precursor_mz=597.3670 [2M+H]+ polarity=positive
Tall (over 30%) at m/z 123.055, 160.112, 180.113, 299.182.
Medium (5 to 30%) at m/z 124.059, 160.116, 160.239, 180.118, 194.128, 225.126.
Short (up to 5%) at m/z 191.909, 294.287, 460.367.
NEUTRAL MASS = 298.1794
FORMULA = C17H22N4O
PRECURSOR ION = C34H45N8O2+
SMILES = CCn1cc(C(=O)N2Cc3ccccc3N(C)CC2C)cn1
INSTRUMENT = Bruker timsTOF Pro 2
COLLISION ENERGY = 60 eV
CCS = 239.4
